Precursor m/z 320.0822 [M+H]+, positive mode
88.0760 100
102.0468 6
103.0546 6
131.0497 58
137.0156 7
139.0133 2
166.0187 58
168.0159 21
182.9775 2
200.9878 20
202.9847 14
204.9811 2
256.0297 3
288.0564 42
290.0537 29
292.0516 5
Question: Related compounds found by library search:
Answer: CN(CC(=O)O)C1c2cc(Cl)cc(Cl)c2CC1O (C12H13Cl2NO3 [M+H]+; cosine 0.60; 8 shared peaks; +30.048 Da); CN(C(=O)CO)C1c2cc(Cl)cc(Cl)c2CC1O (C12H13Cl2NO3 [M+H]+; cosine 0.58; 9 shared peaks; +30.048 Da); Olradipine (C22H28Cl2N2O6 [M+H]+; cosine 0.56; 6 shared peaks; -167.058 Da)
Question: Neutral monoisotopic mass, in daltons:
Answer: 319.0742
Question: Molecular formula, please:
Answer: C14H19Cl2NO3
Question: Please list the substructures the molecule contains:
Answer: alcohol; methoxy; tertiary amine; benzene ring; aryl chloride
Question: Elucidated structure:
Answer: COC(CN(C)C1c2cc(Cl)cc(Cl)c2CC1O)OC
Question: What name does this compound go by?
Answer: 4,6-dichloro-1-[(2,2-dimethoxyethyl)(methyl)amino]-2,3-dihydro-1H-inden-2-ol
Question: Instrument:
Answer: Bruker timsTOF Pro 2
Question: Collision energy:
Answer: 20/40/60 eV combined
Question: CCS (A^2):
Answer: 168.4
